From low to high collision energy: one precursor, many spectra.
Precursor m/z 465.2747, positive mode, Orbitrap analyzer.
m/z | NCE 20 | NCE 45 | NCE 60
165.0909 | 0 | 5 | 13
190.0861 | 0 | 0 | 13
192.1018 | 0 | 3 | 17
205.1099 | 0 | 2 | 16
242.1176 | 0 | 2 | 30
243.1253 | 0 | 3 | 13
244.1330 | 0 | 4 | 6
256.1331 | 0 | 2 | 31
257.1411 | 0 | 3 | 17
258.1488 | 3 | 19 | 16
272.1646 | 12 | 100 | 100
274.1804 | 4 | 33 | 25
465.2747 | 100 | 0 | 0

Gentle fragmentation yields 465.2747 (C28H37N2O4+) as the main ion, while stronger fragmentation makes 272.1646 (C17H22NO2+) the main ion.
adduct: [M+H]+
fragments: 274.1804 C17H24NO2+; 272.1646 C17H22NO2+; 258.1488 C16H20NO2+; 257.1411 C16H19NO2+; 256.1331 C16H18NO2+; 243.1253 C15H17NO2+; 242.1176 C15H16NO2+; 205.1099 C12H15NO2+
formula: C28H36N2O4
class: Emetine alkaloids
np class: Alkaloids; Tyrosine alkaloids
name: Psychotrine
smiles: C1CN=C(CC2CC3c4cc(OC)c(OC)cc4CCN3CC2CC)c2cc(OC)c(O)cc21
